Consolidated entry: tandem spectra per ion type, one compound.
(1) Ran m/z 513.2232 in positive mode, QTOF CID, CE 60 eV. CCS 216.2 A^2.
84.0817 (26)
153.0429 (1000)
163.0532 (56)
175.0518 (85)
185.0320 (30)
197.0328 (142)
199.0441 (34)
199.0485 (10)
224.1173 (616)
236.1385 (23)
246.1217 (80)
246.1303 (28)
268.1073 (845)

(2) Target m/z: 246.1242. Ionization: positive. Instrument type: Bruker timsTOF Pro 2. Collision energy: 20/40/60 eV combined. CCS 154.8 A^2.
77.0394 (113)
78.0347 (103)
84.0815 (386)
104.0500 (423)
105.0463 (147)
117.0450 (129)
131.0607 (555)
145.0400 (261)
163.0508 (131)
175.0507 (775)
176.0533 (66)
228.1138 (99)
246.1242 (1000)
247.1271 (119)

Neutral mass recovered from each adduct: 245.1170 from 513.2232 as [2M+Na]+; 245.1169 from 246.1242 as [M+H]+.
{"formula": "C13H15N3O2", "fragments": "from the [2M+Na]+ precursor, 197.0328 C9H6N2NaO2+; 153.0429 C8H6N2Na+", "smiles": "O=C(O)c1cccn2cc(CN3CCCC3)nc12"}
